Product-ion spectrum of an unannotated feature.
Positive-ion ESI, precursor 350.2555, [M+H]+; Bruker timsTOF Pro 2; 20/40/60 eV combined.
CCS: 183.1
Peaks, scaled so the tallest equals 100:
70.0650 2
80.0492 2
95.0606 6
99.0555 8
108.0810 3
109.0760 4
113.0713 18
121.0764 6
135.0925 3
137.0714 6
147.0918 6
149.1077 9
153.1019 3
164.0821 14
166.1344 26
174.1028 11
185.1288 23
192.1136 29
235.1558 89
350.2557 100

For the [M+H]+ case the neutral comes to 350.2555 - 1.0073 = 349.2482 Da.
Tolerance 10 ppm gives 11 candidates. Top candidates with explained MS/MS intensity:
C18H31N5O2 +1.3 ppm, 97%
C18H39NOS2 +2.6 ppm, 34%
C13H32ClN9 +3.7 ppm, 53%
Only C18H31N5O2 explains m/z 185.1288, assigning it to C9H17N2O2+; C13H32ClN9 does not.
Formula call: C18H31N5O2 | +1.3 ppm | RDBE 6
With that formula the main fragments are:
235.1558 C12H19N4O+, loss of C6H13NO
192.1136 C10H14N3O+, loss of C8H18N2O
185.1288 C9H17N2O2+, loss of C9H15N3
174.1028 C10H12N3+, loss of C8H20N2O2
166.1344 C9H16N3+, loss of C9H16N2O2
164.0821 C8H10N3O+, loss of C10H22N2O
113.0713 C5H9N2O+, loss of C13H23N3O
Portions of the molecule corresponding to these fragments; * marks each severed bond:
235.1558 *CCNC(=O)N1CCC(c2cncn2C)CC1
192.1136 *C(=O)N1CCC(c2cncn2C)CC1
185.1288 *C(=O)NCCN1CCOCC1(C)C
166.1344 *N1CCC(c2cncn2C)CC1
The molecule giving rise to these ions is Cn1cncc1C1CCN(C(=O)NCCN2CCOCC2(C)C)CC1 (C18H31N5O2).
